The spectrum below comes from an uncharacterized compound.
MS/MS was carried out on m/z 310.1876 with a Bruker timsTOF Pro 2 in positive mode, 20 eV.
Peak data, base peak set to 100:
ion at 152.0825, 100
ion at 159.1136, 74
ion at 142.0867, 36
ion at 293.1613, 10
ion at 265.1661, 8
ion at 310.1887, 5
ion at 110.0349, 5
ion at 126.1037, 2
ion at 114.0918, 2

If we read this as [M+H]+, the neutral should be 310.1876 - 1.0073 = 309.1803 Da.
Of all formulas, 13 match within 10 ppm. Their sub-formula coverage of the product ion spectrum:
C14H23N5O3 +0.8 ppm, 100%
C11H24FN5O4 -2.9 ppm, 55%
C9H24ClN9O +3.5 ppm, 55%
C12H28N3O4P -4.6 ppm, 55%
C12H22F3N5O +8.7 ppm, 55%
Selected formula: C14H23N5O3 (error +0.8 ppm, RDBE 6).
Fragment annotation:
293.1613 C14H21N4O3+, loss of ammonia (H3N)
265.1661 C13H21N4O2+, loss of formamide (or NH3 + CO) (CH3NO)
159.1136 C7H15N2O2+, loss of C7H9N3O
152.0825 C7H10N3O+, loss of C7H14N2O2
142.0867 C7H12NO2+, loss of C7H12N4O
Fragmentation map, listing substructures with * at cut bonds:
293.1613 *C(=O)C1(CNC(=O)Nc2ccnn2CCC)CCOCC1
265.1661 *C1(CNC(=O)Nc2ccnn2CCC)CCOCC1
159.1136 *NCC1(C(N)=O)CCOCC1
152.0825 *C(=O)Nc1ccnn1CCC
Identified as CCCn1nccc1NC(=O)NCC1(C(N)=O)CCOCC1 (molecular formula C14H23N5O3).
